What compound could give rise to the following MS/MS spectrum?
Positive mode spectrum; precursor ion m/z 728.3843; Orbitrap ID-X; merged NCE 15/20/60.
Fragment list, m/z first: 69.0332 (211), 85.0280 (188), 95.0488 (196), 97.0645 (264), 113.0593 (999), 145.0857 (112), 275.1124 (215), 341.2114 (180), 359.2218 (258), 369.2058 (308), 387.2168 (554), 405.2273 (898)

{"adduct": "[M+NH4]+", "formula": "C36H54O14", "np_class": "Terpenoids > Steroids > Cardenolides", "smiles": "C1(OC)CC(OC2CCC3(C=O)C4CCC5(C)C(C6=CC(=O)OC6)CCC5(O)C4CCC3(O)C2)OC(C)C1OC1OC(CO)C(O)C(O)C1O", "name": "Strophanthin K"}
